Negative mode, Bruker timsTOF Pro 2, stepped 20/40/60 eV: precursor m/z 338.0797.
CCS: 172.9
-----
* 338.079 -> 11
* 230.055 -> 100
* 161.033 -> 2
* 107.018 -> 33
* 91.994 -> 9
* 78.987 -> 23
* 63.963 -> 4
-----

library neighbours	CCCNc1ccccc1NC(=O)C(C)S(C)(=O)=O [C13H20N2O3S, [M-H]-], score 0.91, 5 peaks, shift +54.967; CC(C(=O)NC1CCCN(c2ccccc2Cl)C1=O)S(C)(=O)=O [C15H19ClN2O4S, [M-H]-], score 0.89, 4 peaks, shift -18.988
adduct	[M-H]-
formula	C12H16F3N3O3S
smiles	CC(C(=O)NCCNc1ccc(C(F)(F)F)cn1)S(C)(=O)=O
